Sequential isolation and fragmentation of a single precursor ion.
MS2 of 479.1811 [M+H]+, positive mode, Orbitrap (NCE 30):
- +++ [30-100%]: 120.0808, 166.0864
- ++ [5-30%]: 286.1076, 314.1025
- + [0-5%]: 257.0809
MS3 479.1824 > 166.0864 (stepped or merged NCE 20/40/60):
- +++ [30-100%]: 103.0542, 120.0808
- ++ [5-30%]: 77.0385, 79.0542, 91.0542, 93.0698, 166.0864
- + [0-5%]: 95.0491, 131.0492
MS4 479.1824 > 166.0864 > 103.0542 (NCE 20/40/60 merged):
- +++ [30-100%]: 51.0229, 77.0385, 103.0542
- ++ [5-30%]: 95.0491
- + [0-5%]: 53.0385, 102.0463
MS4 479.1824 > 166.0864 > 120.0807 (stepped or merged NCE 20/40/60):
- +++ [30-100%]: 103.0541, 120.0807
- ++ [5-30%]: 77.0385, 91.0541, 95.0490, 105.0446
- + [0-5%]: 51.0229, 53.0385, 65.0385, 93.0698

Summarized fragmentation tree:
C26H27N2O7+ -(C17H15NO5)-> C9H12NO2+ -(CH5NO2)-> C8H7+
C26H27N2O7+ -(C17H15NO5)-> C9H12NO2+ -(CH2O2)-> C8H10N+
1. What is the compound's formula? C26H26N2O7
2. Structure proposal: O=C(COc1ccc2c3c(c(=O)oc2c1)CCCC3)NCC(=O)NC(Cc1ccccc1)C(=O)O
3. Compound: EiM07-17378
